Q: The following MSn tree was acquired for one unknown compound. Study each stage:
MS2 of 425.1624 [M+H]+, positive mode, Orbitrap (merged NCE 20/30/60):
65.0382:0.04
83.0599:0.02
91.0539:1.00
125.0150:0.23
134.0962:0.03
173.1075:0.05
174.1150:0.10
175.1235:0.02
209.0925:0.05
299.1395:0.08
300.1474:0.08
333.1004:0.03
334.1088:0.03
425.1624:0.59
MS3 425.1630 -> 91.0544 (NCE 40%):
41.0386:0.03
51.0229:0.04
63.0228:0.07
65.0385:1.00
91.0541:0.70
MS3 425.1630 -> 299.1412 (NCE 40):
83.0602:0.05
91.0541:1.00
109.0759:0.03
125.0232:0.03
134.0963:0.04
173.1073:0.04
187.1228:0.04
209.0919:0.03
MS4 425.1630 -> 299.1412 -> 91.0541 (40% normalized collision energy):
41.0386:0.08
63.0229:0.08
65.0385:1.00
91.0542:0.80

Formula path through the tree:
C24H26ClN2O3+ -(C17H19ClN2O3)-> C7H7+
Question: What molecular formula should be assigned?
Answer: C24H25ClN2O3
Question: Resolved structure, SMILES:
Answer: C(Oc1coc(CN2CCN(Cc3ccccc3)CC2)cc1=O)c1cccc(Cl)c1
